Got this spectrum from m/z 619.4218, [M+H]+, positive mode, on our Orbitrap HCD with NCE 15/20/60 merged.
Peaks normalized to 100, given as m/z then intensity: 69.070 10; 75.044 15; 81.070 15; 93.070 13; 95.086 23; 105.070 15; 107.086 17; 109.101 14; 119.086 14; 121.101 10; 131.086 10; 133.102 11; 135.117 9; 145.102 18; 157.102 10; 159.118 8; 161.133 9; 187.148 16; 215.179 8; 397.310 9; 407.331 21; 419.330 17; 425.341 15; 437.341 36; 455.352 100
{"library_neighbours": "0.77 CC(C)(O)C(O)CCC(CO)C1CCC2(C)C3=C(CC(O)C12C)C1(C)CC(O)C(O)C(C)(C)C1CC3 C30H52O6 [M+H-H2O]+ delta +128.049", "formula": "C36H58O8", "class": "Lipids and lipid-like molecules / Prenol lipids", "smiles": "CC1OC(OC2CCC3(C)C(CCC4(C)C3C=CC35OCC6(CCC(C)(C)CC63)C(O)CC45C)C2(C)CO)C(O)C(O)C1O", "main_family": "Apiaceae"}
